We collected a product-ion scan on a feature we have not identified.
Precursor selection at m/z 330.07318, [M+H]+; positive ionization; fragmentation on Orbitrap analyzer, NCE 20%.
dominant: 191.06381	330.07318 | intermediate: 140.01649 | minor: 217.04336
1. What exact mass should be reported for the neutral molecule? 329.0657
2. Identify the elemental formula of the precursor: C16H16N3OS2+
3. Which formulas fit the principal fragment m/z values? 191.06381 C10H11N2S+; 140.01649 C6H6NOS+
4. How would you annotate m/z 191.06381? C10H11N2S+
5. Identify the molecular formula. C16H15N3OS2
6. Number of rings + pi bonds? 11
7. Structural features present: amide, benzene ring, thiazole
8. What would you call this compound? 2-(2-METHYL-1,3-THIAZOL-4-YL)-N-(5-METHYL-4-PHENYL-1,3-THIAZOL-2-YL)ACETAMIDE
9. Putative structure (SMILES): C(=O)(Cc1csc(C)n1)Nc1nc(-c2ccccc2)c(C)s1
